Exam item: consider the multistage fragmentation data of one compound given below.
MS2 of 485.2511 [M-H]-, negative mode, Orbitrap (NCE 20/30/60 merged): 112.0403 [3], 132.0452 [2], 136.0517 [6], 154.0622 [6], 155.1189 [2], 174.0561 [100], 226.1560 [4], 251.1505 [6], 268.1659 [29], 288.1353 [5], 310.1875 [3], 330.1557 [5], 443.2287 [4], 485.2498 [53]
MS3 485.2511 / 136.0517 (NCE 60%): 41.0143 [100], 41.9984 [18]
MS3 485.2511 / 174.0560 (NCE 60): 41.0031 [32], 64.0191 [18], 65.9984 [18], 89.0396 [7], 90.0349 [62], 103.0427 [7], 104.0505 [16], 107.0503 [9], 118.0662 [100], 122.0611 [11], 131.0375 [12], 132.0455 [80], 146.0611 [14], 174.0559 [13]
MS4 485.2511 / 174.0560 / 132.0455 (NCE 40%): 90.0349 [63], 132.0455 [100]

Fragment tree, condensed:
C24H33N6O5-, minus C18H27N3O4 gives C6H6N3O-
C24H33N6O5-, minus C14H25N5O3 gives C10H8NO2-, minus C2H2O gives C8H6NO-
1. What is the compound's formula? C24H34N6O5
2. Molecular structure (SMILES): CC(=O)NC(CC(C)C)C(=O)NC(CCCN=C(N)N)C(=O)Nc1ccc2c(C)cc(=O)oc2c1
3. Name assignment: Ac-Leu-Arg-AMC
